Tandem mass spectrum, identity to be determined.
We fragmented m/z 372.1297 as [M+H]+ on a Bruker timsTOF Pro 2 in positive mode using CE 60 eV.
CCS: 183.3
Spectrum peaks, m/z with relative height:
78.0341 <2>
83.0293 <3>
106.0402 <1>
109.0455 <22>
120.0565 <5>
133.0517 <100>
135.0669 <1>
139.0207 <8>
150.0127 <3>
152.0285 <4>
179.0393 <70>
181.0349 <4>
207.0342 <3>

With [M+H]+ as the ion type, we get M = 372.1297 - 1.0073 = 371.1224.
Formula: C18H18FN5OS, +2.2 ppm, RDBE 12 (one of 97 candidates at 10 ppm).
Diagnostic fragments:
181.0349 C9H8FNS+, loss of C9H11N4O
109.0455 C7H6F+, loss of C11H13N5OS; fluorobenzyl
Fragment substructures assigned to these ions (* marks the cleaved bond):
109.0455 *Cc1ccccc1F
With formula C18H18FN5OS, the structure that explains the spectrum is Cn1ncc2c(SCC(=O)N(Cc3ccccc3F)C3CC3)ncnc21.
